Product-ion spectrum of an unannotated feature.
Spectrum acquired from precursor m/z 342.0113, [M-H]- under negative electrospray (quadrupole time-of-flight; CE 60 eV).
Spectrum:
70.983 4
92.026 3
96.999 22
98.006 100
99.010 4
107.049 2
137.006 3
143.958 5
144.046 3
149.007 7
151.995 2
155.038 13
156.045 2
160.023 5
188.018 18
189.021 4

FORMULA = C13H13NO6S2
SMILES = COc1cc(S(=O)(=O)Nc2ccsc2)cc(C(=O)O)c1OC
